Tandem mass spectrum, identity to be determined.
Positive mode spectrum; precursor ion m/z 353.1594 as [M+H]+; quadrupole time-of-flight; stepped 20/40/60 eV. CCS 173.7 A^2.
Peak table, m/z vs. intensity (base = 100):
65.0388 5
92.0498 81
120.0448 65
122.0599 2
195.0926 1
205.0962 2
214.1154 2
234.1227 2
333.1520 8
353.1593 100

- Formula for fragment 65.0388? C5H5+
- Elemental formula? C17H19F3N4O
- Tentative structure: Cc1ncccc1C(=O)N1CCCC(c2nc(C(F)(F)F)cn2C)C1
